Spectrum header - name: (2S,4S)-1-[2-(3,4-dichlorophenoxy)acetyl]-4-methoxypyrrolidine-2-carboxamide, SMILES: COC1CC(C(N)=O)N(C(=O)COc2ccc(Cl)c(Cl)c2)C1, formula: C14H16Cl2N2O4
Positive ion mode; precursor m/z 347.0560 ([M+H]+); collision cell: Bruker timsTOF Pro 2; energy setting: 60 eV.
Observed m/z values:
108.9845[20] C6H2Cl+
111.0001[33] C6H4Cl+
112.0075[6] C6H5Cl+
144.9613[100] C6H3Cl2+
146.9770[16] C6H5Cl2+
172.9673[23]
174.9719[14] C7H5Cl2O+
CCS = 173.0
